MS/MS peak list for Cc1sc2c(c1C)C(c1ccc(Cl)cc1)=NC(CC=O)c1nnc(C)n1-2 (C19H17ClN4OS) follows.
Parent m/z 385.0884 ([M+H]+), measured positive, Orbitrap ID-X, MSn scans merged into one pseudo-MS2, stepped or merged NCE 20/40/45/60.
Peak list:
strong (>30%): 115.0542 130.0650 [C9H8N+] 142.0651 [C10H8N+] 150.0372 159.0917 160.0757 [C10H10NO+] 177.0482 [C9H9N2S+] 274.0455 [C15H13ClNS+] 289.0564 385.0889 [C19H18ClN4OS+]
medium (5-30%): 77.0385 [C6H5+] 89.0386 95.0491 103.0542 116.0495 [C8H6N+] 117.0573 [C8H7N+] 138.9941 162.0372 [C9H8NS+] 342.0704
